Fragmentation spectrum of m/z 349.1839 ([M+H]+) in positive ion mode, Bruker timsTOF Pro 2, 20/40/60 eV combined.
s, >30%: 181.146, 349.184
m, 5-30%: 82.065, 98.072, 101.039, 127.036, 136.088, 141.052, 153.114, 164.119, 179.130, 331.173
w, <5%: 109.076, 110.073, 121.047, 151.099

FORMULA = C18H22F2N4O
SMILES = CCn1cnnc1C1CCN(C(=O)CCc2cccc(F)c2F)CC1
NAME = 3-(2,3-difluorophenyl)-1-[4-(4-ethyl-4H-1,2,4-triazol-3-yl)piperidin-1-yl]propan-1-one
